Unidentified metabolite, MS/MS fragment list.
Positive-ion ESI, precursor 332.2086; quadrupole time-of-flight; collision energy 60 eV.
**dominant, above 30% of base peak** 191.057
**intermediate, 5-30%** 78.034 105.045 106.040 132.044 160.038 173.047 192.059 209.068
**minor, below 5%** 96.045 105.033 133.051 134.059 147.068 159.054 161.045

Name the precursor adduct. [M+H]+
What's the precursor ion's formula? C17H26N5O2+
Which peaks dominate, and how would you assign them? 191.057 C8H7N4O2+; 173.047 C8H5N4O+; 78.034 C5H4N+
Based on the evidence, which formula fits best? C17H25N5O2
Can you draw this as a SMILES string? CCC(NC(=O)c1nc2ncc(CCO)cn2n1)C1CCCCC1
